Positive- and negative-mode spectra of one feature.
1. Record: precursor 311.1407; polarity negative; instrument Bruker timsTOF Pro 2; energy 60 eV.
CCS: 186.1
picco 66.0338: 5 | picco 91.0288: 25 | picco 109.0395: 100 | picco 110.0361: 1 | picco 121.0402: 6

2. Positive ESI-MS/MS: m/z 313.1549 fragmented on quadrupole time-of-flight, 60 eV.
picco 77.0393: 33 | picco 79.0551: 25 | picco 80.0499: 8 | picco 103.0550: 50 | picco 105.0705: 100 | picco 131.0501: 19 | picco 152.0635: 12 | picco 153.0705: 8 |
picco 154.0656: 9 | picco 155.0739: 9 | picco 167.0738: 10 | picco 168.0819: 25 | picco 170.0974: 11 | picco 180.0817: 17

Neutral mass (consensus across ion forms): 312.1480 from 311.1407 as [M-H]-; 312.1476 from 313.1549 as [M+H]+
{"formula": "C18H20N2O3", "fragments": "from the [M-H]- precursor, 121.0402 C6H5N2O-, 109.0395 C5H5N2O-, 91.0288 C5H3N2-, 66.0338 C4H4N-", "smiles": "C(=O)(c1cccn1CCc1ccccc1)N1CCC(C(=O)O)C1"}
